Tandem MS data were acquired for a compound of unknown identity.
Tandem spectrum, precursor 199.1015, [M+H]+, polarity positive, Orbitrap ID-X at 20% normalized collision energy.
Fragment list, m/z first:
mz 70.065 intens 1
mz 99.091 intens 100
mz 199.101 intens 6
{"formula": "C8H14N4S", "smiles": "N1CCN(Cc2nnc(C)s2)CC1", "name": "1-[(5-METHYL-1,3,4-THIADIAZOL-2-YL)METHYL]PIPERAZINE"}
